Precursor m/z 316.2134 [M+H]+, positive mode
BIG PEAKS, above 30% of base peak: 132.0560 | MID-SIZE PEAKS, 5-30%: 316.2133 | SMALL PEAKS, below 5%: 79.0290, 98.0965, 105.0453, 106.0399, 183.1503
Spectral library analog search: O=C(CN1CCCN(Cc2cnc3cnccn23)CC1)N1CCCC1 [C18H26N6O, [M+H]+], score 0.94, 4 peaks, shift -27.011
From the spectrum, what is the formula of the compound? C17H25N5O
Main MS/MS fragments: 132.0560 C7H6N3+
What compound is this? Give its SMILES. CN(CC1CC1)CC1CN(Cc2cnc3cnccn23)CCO1
Name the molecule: (cyclopropylmethyl)({[4-({imidazo[1,2-a]pyrazin-3-yl}methyl)morpholin-2-yl]methyl})methylamine
Which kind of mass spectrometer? Bruker timsTOF Pro 2
Energy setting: stepped 20/40/60 eV
Collision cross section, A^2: 181.0
